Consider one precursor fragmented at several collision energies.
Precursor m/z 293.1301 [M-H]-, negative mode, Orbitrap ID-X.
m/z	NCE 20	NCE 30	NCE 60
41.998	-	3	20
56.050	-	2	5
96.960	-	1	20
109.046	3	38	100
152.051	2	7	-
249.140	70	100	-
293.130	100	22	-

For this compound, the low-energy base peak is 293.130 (C15H18FN2O3-) and the high-energy base peak is 109.046 (C7H6F-).
Q: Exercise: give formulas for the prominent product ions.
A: 249.140 C14H18FN2O-; 109.046 C7H6F-; 41.998 CNO-
Q: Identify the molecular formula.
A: C15H19FN2O3
Q: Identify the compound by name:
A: 2-[4-(4-fluoro-3-methylbenzoyl)-1,4-diazepan-1-yl]acetic acid
Q: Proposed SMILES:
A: Cc1cc(C(=O)N2CCCN(CC(=O)O)CC2)ccc1F
